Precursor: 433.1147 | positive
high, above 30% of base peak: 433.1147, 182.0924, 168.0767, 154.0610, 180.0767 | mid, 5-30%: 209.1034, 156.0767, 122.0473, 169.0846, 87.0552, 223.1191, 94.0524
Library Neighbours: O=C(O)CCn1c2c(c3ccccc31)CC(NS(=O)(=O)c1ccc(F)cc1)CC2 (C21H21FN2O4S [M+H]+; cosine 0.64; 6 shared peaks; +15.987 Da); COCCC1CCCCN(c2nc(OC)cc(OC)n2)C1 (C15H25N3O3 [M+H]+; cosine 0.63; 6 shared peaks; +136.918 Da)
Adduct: [M+H]+
Formula: C17H19F3N4O4S
Groups: methoxy; sulfonamide; benzene ring; piperazine; pyrimidine; trifluoromethyl
Smiles: C1CN(c2cc(OC)nc(OC)n2)CCN1S(=O)(=O)c1ccc(C(F)(F)F)cc1
Instrument: Orbitrap ID-X, MSn scans merged into one pseudo-MS2
Collision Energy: merged NCE 20/40/60
